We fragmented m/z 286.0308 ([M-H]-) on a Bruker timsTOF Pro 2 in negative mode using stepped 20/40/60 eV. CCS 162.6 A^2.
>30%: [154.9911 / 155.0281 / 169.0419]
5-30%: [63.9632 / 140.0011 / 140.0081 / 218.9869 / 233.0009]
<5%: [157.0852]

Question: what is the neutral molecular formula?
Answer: C12H14ClNO3S
Question: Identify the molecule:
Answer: 4-[(3-chloro-4-methoxyphenyl)methanesulfonyl]butanenitrile
Question: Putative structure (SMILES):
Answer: C(C#N)CCS(=O)(=O)Cc1ccc(OC)c(Cl)c1
